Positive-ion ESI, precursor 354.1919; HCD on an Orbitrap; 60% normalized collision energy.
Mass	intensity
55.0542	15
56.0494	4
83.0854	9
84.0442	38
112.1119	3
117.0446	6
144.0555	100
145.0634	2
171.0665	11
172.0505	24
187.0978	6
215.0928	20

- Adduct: [M+H]+
- Deduce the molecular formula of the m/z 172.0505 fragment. C9H6N3O+
- Composition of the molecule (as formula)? C19H23N5O2
- Which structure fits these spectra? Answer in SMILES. O=C(NC1CCN(C2CCCCC2)C1=O)c1ccnc(-c2ncc[nH]2)c1
